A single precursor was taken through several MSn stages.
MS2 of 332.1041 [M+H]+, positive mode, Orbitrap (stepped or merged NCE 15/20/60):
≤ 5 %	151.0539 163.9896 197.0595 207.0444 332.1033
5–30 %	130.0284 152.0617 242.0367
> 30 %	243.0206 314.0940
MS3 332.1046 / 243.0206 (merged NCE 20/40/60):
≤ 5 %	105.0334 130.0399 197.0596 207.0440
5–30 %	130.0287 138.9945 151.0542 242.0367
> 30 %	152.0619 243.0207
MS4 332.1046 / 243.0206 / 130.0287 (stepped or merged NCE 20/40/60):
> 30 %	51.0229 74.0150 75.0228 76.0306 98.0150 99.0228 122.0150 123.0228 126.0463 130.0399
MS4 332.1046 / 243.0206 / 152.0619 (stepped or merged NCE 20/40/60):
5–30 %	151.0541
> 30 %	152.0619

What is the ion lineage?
C18H19ClNO3+, minus C4H11NO gives C14H8ClO2+, minus C2ClO2 gives C12H8+
1. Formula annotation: C18H18ClNO3
2. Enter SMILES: CCC(CO)NC(=O)c1ccccc1C(=O)c1ccc(Cl)cc1
